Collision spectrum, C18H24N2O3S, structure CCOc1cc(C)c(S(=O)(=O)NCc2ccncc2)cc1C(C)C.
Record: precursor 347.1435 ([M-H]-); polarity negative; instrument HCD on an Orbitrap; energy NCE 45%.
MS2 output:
  347.143/13
  241.089/18
  212.050/20
  169.007/24
  164.083/41
  64.970/100
